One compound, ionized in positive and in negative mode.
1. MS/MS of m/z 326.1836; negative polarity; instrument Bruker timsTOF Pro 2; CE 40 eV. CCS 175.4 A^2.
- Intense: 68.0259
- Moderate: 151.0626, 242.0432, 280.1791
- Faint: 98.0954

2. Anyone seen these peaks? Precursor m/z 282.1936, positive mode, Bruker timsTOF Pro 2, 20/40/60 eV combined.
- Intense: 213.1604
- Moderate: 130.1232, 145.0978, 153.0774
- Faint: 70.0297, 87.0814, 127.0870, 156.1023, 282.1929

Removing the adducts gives 281.1854 from 326.1836 as [M+HCOO]-; 281.1863 from 282.1936 as [M+H]+.
FORMULA: C13H23N5O2
FRAGMENTS: from the [M+HCOO]- precursor, 280.1791 C13H22N5O2-, 151.0626 C6H7N4O-, 68.0259 C2H2N3-
SMILES: CCC1(C)CN(C(=O)NC(C)Cn2cncn2)CCO1
